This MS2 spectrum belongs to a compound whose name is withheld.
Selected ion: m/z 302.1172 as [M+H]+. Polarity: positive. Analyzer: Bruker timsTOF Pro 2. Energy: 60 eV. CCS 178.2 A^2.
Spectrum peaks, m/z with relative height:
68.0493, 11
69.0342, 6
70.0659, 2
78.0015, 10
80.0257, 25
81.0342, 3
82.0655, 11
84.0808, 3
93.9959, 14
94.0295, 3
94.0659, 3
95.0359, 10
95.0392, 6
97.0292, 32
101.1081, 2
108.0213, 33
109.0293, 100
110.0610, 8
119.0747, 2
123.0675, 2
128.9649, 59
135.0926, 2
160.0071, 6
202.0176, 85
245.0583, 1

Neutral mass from [M+H]+: 302.1172 - 1.0073 = 301.1099 Da.
How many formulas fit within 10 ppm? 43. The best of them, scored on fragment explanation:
C10H13F2N7O2 +0.1 ppm, 86%
C12H19N3O4S +1.0 ppm, 100%
C10H21F2N3OS2 +1.7 ppm, 94%
C9H20FN3O5S -2.8 ppm, 97%
Consensus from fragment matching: C12H19N3O4S (+1.0 ppm error, RDBE 5).
Interpreting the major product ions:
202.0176 C7H8NO4S+, loss of C5H12N2
109.0293 C6H5O2+, loss of C6H15N3O2S
93.9959 CH4NO2S+, loss of C11H16N2O2
82.0655 C5H8N+, loss of C7H12N2O4S
68.0493 C4H6N+, loss of C8H14N2O4S
Cleavage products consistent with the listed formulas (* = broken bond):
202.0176 *C(=O)c1cc(S(=O)(=O)NC)oc1C
109.0293 *C(=O)c1cc(*)oc1C
93.9959 *S(=O)(=O)NC
82.0655 *CCCNCC*
So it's CNS(=O)(=O)c1cc(C(=O)N2CCCNCC2)c(C)o1, which fits C12H19N3O4S.
